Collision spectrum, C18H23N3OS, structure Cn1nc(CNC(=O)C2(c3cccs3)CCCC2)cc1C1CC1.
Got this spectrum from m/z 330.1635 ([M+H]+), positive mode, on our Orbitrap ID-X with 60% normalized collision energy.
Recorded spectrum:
67.0539 21
68.0491 3
94.0648 3
97.0103 33
135.0915 100
151.0575 35
